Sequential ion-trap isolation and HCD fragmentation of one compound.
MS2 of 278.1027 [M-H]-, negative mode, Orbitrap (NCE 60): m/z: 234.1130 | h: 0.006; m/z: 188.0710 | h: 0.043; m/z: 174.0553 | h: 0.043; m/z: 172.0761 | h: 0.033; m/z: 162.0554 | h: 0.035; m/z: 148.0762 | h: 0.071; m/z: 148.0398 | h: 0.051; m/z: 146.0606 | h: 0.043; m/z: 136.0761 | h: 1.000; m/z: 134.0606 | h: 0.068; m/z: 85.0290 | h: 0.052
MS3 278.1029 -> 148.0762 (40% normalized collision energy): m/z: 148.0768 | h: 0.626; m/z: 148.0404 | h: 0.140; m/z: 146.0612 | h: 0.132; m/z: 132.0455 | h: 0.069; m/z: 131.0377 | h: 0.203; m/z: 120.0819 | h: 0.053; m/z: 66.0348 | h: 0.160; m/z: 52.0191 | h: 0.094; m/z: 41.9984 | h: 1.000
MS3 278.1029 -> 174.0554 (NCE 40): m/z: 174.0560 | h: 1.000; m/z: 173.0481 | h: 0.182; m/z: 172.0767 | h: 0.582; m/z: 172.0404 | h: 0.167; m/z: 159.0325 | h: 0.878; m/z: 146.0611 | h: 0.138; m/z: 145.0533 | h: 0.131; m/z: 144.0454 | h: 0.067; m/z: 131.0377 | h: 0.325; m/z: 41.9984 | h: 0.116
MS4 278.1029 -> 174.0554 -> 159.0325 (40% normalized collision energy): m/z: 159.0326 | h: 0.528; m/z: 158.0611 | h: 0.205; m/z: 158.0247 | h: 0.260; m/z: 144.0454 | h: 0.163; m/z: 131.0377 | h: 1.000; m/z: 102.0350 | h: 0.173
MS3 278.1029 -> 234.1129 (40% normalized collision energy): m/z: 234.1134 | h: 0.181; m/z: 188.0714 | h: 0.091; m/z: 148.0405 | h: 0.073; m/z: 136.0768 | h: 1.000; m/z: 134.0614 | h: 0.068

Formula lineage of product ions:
C14H16NO5- -(C5H6O4)-> C9H10NO-
C14H16NO5- -(C4H8O3)-> C10H8NO2- -(CH3)-> C9H5NO2-
C14H16NO5- -(CO2)-> C13H16NO3-
Question: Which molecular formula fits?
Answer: C14H17NO5
Question: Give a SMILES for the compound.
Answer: OC(=O)C1CCC(C(=O)Nc2ccc(C)c(O)c2C)O1
Question: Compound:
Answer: rac-(2R,5S)-5-[(3-hydroxy-2,4-dimethylphenyl)carbamoyl]oxolane-2-carboxylic acid
